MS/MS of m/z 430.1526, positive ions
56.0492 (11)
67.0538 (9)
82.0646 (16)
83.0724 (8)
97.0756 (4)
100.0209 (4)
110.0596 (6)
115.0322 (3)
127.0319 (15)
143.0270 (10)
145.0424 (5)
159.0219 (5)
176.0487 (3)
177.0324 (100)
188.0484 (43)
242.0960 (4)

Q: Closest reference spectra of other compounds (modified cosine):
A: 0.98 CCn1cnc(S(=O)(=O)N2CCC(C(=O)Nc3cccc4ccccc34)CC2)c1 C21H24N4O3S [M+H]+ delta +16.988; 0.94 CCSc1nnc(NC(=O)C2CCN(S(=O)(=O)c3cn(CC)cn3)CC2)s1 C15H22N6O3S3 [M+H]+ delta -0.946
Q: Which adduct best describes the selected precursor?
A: [M+H]+
Q: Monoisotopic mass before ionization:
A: 429.1471
Q: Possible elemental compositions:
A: C12H24FN7O7S (+2.6 ppm), C15H26ClF6N3S (+3.0 ppm), C22H27Cl2F2NO (+3.6 ppm), C20H23N5O4S (-4.1 ppm); 92 CHNOPSFCl formulas within 5 ppm
Q: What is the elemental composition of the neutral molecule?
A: C20H23N5O4S
Q: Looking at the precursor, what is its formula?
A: C20H24N5O4S+
Q: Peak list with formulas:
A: 188.0484 C6H10N3O2S+; 82.0646 C5H8N+; 56.0492 C3H6N+
Q: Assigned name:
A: 1-[(1-ETHYL-1H-IMIDAZOL-4-YL)SULFONYL]-N-[3-(1,2-OXAZOL-5-YL)PHENYL]PIPERIDINE-4-CARBOXAMIDE
Q: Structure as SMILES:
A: CCn1cnc(S(=O)(=O)N2CCC(C(=O)Nc3cccc(-c4ccno4)c3)CC2)c1
Q: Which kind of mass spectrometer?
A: Orbitrap ID-X
Q: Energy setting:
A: NCE 60
